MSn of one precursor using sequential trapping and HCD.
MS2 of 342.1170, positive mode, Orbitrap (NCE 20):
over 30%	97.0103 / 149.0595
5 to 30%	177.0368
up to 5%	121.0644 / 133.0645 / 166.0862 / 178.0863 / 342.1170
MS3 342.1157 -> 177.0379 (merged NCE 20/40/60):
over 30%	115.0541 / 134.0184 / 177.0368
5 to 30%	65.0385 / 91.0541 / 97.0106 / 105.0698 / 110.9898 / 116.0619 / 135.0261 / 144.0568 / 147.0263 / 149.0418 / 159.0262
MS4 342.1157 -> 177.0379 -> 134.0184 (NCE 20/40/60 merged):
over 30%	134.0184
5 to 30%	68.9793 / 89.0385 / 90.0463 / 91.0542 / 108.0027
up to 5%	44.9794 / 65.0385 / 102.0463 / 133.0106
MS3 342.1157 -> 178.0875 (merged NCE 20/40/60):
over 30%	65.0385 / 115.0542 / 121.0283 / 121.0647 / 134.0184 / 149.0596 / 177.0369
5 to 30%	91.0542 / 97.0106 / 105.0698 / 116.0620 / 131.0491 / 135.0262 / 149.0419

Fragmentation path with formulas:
C19H20NO3S+ -(C9H11NO2)-> C10H9OS+ -(C2H3O)-> C8H6S+
C19H20NO3S+ -(C9H8OS)-> C10H12NO2+
Adduct: [M+H]+
Formula: C19H19NO3S
Smiles: CCOc1ccccc1C(=O)N(Cc1ccoc1)Cc1cccs1
